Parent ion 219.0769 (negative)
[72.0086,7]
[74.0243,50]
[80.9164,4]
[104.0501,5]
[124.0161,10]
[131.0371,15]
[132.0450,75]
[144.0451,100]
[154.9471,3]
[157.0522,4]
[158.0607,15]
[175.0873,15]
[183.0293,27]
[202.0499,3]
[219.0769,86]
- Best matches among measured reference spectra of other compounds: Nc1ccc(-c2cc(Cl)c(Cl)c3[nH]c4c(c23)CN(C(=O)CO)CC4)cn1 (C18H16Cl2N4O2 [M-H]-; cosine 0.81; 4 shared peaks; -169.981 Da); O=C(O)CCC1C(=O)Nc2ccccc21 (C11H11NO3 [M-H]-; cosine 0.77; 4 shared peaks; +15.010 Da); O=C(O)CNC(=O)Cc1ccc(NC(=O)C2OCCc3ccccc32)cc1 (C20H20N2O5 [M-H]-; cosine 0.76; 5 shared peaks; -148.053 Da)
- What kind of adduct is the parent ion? [M-H]-
- Molecular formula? C11H12N2O3
- Are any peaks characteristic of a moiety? 74.0243 = glycinate
- Chemical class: Tryptamines and derivatives
- Natural-product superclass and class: Amino acids and Peptides / Small peptides / Aminoacids
- Predicted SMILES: NC(Cc1c[nH]c2ccc(O)cc12)C(=O)O
- Compound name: 5-hydroxy-L-tryptophan
- MS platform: Orbitrap ID-X
- Collision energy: merged NCE 20/30/60
